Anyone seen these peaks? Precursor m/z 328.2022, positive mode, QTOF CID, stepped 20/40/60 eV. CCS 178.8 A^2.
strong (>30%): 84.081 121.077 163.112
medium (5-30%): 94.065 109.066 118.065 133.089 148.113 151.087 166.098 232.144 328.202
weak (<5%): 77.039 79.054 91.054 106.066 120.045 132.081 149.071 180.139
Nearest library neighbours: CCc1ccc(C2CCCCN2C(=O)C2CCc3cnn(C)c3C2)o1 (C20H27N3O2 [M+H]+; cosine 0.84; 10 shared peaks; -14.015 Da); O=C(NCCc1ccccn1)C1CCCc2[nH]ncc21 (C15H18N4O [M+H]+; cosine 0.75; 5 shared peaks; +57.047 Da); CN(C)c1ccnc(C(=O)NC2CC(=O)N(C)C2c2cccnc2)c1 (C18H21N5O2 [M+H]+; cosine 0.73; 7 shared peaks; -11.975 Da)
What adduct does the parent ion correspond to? [M+H]+
What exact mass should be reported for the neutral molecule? 327.1947
Formulas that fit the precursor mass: C10H27FN7O2P (+0.4 ppm), C19H25N3O2 (+0.8 ppm), C9H23F2N9O2 (+2.0 ppm), C11H29N5O4S (+2.7 ppm); 27 CHNOPSFCl formulas within 10 ppm
Which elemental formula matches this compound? C19H25N3O2
Which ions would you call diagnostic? 84.081 = tetrahydropyridinium (piperidine type)
Sum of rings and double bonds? 9
What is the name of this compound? 4-[2-(5-ethylfuran-2-yl)piperidine-1-carbonyl]-4,5,6,7-tetrahydro-1H-indazole
Best-matching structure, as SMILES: C(C)c1ccc(C2CCCCN2C(=O)C2CCCc3[nH]ncc32)o1
